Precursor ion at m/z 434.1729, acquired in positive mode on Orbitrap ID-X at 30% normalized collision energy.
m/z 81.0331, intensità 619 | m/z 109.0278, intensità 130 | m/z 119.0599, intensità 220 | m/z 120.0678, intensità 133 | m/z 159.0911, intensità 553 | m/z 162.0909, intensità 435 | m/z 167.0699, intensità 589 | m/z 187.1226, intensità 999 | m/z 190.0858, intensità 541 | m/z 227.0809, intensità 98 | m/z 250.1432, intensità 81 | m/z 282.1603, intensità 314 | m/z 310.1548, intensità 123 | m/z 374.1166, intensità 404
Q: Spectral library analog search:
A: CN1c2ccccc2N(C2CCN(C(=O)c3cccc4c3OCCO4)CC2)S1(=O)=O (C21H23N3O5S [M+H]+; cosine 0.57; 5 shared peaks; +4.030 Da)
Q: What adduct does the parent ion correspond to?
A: [M+H]+
Q: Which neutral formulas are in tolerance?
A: C14H24FN9O4S (+0.1 ppm), C21H24FN3O6 (+1.6 ppm), C21H27N3O5S (-3.5 ppm); 82 CHNOPSFCl formulas within 5 ppm
Q: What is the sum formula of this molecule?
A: C21H27N3O5S
Q: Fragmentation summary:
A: 187.1226 C12H15N2+, 167.0699 C9H11O3+, 81.0331 C5H5O+
Q: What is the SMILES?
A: CC(C)OCc1ccc(C(=O)N2CCC(N3c4ccccc4N(C)S3(=O)=O)CC2)o1
